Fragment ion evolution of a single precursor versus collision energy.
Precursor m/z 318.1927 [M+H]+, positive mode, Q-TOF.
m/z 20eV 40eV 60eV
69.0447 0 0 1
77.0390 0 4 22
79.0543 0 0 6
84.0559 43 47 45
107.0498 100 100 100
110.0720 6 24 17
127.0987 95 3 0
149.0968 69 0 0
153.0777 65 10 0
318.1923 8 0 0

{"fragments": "153.0777 C6H9N4O+, 149.0968 C10H13O+, 127.0987 C5H11N4+, 110.0720 C5H8N3+, 107.0498 C7H7O+, 84.0559 C3H6N3+, 77.0390 C6H5+", "formula": "C16H23N5O2", "smiles": "N(Cc1ccc(OC(C)C)cc1)C(=O)NC(C)c1nncn1C"}
